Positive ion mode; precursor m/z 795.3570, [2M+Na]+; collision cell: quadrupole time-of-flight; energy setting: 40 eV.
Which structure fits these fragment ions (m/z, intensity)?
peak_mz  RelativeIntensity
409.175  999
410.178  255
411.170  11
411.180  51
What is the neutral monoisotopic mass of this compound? 386.1842. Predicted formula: C21H26N2O5.
